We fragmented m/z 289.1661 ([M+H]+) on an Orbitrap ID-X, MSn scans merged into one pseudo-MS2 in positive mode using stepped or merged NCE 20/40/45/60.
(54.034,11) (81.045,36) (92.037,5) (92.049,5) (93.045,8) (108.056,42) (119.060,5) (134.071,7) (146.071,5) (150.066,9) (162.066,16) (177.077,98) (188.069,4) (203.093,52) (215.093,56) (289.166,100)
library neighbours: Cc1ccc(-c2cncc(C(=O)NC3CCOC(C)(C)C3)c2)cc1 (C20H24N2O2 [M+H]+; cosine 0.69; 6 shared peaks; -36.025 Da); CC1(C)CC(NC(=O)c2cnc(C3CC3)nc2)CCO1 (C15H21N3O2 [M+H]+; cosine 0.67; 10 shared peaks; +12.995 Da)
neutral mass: 288.1586
formula: C15H20N4O2
groups: amide, pyridine
smiles: Cc1nnc2ccc(C(=O)NC3CCOC(C)(C)C3)cn12
